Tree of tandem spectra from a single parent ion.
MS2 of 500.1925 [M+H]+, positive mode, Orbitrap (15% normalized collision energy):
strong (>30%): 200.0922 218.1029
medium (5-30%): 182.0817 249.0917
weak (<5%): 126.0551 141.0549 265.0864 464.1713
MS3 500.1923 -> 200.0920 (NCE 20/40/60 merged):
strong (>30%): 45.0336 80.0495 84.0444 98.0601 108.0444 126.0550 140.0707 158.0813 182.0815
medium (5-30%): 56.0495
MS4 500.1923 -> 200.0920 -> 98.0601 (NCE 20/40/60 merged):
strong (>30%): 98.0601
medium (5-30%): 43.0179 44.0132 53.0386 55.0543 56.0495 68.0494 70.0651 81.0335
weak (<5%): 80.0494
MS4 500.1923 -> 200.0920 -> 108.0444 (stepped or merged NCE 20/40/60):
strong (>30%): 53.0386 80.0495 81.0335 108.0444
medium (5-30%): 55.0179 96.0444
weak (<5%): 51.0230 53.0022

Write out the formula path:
C26H30NO9+ -(C17H16O5)-> C9H14NO4+ -(C4H6O3)-> C5H8NO+
C26H30NO9+ -(C17H16O5)-> C9H14NO4+ -(C3H8O3)-> C6H6NO+
Question: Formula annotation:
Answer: C26H29NO9
Question: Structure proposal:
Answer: COCC1OC(OC2OC(=O)C(C(O)c3ccccc3)=C2c2ccccc2)C(NC(C)=O)C(O)C1O
